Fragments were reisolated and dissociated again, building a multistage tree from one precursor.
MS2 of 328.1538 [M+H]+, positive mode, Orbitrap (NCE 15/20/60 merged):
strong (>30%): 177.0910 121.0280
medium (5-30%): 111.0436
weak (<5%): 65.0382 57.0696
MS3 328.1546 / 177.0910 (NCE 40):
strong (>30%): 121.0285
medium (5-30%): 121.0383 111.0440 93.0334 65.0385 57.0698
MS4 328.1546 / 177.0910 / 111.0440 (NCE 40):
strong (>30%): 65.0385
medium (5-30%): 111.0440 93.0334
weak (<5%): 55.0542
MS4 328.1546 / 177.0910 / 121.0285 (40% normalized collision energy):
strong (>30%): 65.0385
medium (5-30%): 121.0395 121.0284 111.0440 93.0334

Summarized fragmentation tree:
C19H22NO4+, minus C8H9NO2 gives C11H13O2+, minus C4H8 gives C7H5O2+
Provide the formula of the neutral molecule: C19H21NO4. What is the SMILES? COC(=O)c1ccccc1NC(=O)c1ccc(OCC(C)C)cc1.
